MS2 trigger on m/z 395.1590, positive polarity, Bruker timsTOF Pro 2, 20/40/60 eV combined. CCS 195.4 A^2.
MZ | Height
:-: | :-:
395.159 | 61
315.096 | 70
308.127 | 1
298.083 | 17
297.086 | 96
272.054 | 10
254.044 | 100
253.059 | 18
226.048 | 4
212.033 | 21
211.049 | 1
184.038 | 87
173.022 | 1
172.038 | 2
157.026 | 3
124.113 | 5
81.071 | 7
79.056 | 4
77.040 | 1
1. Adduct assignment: [M+H]+
2. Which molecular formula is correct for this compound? C20H21F3N2O3
3. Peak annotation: 297.086 C14H12F3N2O2+, 254.044 C12H7F3NO2+, 184.038 C9H5F3N+
4. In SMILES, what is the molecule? Cc1oc(-c2cccc(C(F)(F)F)c2)nc1C(=O)N1CCOC2(CCCC2)C1
